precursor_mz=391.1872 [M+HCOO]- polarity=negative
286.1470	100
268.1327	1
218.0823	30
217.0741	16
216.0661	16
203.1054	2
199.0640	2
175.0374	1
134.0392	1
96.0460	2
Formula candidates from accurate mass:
C19H26N2O4 (-0.8 ppm), C14H29F3N2O2S (-3.4 ppm), C22H25F3 (-5.3 ppm), C17H25F3N2O2 (+6.3 ppm), C22H28ClF (+7.6 ppm); 39 CHNOPSFCl formulas within 10 ppm
Molecular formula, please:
C19H26N2O4
Peak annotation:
286.1470 C17H20NO3-; 218.0823 C12H12NO3-; 216.0661 C12H10NO3-
Groups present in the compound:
amide; alcohol; benzene ring; piperidine
SMILES:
NC(=O)CC1(O)CCCN(C(=O)c2cccc(OC3CCCC3)c2)C1
Instrument:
Bruker timsTOF Pro 2
Which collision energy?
40 eV
CCS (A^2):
189.5
